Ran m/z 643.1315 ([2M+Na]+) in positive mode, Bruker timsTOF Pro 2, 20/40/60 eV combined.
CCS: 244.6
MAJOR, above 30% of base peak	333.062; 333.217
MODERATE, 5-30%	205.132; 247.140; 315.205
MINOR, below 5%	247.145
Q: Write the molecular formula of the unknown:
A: C14H15ClN2O4
